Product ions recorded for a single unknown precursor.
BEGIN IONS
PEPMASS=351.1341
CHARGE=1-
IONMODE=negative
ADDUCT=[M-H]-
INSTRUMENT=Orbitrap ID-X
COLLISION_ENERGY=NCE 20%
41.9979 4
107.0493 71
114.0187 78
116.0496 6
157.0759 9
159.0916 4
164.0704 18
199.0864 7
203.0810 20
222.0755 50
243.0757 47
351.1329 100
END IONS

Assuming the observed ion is [M-H]-, M is 351.1341 + 1.0073 = 352.1414 Da.
Accurate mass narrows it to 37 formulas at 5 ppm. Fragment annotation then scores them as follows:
C10H18F2N8O4 -1.5 ppm, 97%
C18H22F2N2OS -2.0 ppm, 88%
C20H20N2O4 -2.6 ppm, 100%
C11H22FN6O4P -3.0 ppm, 91%
C20H20N2O4 explains the most fragment signal, so it is taken as the formula (-2.6 ppm, 12 rings plus double bonds).
Major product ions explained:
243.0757 C13H11N2O3-, loss of C7H8O
222.0755 C11H12NO4-, loss of C9H7N
203.0810 C11H11N2O2-, loss of C9H8O2
199.0864 C12H11N2O-, loss of C8H8O3
164.0704 C9H10NO2-, loss of C11H9NO2
157.0759 C10H9N2-, loss of C10H10O4
116.0496 C8H6N-, loss of C12H13NO4
114.0187 C4H4NO3-, loss of C16H15NO
107.0493 C7H7O-, loss of C13H12N2O3
Solution: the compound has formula C20H20N2O4 and SMILES Cc1ccccc1OCC(=O)NC(Cc1c[nH]c2ccccc12)C(=O)O.
